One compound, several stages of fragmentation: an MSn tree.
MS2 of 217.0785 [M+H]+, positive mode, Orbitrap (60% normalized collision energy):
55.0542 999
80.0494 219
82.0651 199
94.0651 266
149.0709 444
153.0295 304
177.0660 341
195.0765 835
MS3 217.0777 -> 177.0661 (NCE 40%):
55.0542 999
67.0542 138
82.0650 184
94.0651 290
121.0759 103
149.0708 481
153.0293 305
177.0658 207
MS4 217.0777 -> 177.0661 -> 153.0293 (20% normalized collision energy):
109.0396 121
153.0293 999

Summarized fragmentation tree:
C9H11F2N2O2+ -(F2H2)-> C9H9N2O2+
State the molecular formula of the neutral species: C9H10F2N2O2
Enter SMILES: O=C(O)c1c(C(F)F)nc2n1CCCC2
